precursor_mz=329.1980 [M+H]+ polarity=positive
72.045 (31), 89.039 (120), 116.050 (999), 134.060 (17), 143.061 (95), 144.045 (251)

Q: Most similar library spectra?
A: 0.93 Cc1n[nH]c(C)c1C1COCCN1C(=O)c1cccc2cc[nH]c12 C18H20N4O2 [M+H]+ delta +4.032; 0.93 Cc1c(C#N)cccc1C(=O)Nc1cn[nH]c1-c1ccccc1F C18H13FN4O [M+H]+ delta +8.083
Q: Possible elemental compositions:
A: C12H30Cl2N6 (-0.5 ppm), C18H24N4O2 (+2.4 ppm), C12H29ClN4O4 (+9.1 ppm); 30 CHNOPSFCl formulas within 10 ppm
Q: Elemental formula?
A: C18H24N4O2
Q: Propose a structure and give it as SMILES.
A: CN(C)C(=O)N1CCN(C(=O)c2cccc3cc[nH]c23)C(C)(C)C1
Q: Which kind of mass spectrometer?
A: Bruker timsTOF Pro 2
Q: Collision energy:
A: 60 eV
Q: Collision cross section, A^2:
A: 174.3
